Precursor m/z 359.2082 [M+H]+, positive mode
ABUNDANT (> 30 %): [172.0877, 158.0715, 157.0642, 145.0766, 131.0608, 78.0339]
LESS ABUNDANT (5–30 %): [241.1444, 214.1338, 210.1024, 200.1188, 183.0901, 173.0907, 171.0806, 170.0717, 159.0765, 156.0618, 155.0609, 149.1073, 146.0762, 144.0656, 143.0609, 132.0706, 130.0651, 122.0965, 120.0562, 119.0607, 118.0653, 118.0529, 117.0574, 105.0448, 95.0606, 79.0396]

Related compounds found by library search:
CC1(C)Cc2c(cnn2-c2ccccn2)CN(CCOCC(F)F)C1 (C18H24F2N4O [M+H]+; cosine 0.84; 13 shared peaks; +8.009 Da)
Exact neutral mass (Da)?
358.2005
Candidate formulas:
C19H26N4O3 (+1.2 ppm), C15H31FO8 (+1.8 ppm), C17H28F2N4S (+1.8 ppm), C14H27ClN8O (+3.6 ppm); 44 CHNOPSFCl formulas within 10 ppm
What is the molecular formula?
C19H26N4O3
Assigned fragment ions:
172.0877 C10H10N3+, 145.0766 C9H9N2+, 78.0339 C5H4N+
Best-matching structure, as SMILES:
COCC(C)(O)C(=O)N1Cc2cnn(-c3ccccn3)c2CC(C)(C)C1
Instrument:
Bruker timsTOF Pro 2
CE:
60 eV
Collision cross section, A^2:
184.0
